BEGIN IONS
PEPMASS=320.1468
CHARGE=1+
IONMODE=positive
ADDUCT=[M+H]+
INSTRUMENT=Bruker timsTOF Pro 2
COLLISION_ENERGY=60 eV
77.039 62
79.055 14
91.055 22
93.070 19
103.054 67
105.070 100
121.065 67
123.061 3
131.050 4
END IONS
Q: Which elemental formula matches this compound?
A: C18H19F2NO2
Q: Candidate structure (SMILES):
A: Cc1ccccc1CC(=O)NC(C)c1cccc(OC(F)F)c1
